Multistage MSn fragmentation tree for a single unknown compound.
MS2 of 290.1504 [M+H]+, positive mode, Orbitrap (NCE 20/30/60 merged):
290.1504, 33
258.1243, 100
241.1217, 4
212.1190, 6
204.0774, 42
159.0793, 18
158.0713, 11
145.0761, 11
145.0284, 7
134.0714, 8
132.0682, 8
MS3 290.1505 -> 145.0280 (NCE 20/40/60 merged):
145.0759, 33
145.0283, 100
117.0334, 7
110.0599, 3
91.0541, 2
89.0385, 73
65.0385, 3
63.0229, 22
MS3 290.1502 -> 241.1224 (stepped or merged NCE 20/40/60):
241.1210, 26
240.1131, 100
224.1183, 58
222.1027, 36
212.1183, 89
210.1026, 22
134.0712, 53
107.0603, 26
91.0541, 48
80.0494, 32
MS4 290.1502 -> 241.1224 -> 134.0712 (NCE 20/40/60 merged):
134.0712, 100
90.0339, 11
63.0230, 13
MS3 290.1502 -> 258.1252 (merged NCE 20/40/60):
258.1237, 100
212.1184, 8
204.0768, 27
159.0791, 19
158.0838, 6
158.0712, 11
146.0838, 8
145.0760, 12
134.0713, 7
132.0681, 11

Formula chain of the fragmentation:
C15H20N3O3+ -(CH5O2)-> C14H15N3O+ -(C7H7O)-> C7H8N3+
C15H20N3O3+ -(CH4O)-> C14H16N3O2+
formula	C15H19N3O3
smiles	COC1C2CC3CN(c4ncc(C)cc4[N+](=O)[O-])C1C3C2
